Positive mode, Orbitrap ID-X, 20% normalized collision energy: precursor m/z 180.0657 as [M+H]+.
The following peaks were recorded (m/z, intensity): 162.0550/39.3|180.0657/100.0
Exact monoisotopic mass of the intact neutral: 179.0582
Which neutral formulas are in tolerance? C9H9NO3 (+1.0 ppm), C7H11F2NS (+2.2 ppm)
So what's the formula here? C9H9NO3
Structure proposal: O=C(O)c1cc2c([nH]c1=O)CCC2
What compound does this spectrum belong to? 2-hydroxy-6,7-dihydro-5H-cyclopenta[b]pyridine-3-carboxylic acid
